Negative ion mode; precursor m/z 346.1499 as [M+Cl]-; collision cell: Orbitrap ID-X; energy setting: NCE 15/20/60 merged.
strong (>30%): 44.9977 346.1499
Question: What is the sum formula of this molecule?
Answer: C16H23F2N3O
